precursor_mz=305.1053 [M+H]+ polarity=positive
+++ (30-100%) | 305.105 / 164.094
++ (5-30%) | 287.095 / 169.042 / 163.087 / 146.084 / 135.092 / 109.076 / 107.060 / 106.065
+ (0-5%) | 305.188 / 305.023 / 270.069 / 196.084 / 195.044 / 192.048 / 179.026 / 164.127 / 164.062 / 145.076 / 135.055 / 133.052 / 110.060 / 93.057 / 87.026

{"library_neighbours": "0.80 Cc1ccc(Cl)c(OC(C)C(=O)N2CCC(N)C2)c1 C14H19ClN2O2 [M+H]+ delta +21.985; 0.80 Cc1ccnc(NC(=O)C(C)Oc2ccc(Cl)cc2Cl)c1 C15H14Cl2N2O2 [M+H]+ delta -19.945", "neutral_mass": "304.0979", "formula": "C16H17ClN2O2", "fragments": "287.095 C16H16ClN2O+; 169.042 C9H10ClO+; 164.094 C9H12N2O+; 163.087 C9H11N2O+; 146.084 C9H10N2+; 135.092 C8H11N2+; 109.076 C6H9N2+; 107.060 C6H7N2+", "smiles": "Cc1cc(Cl)ccc1OC(C)C(=O)NCc1ccccn1", "instrument": "Orbitrap ID-X", "collision_energy": "20% (normalized)"}
